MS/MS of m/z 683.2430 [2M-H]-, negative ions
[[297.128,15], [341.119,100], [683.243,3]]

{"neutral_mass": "342.1249", "formula": "C15H22N2O5S", "instrument": "Bruker timsTOF Pro 2", "collision_energy": "20 eV", "ccs": "237.1"}
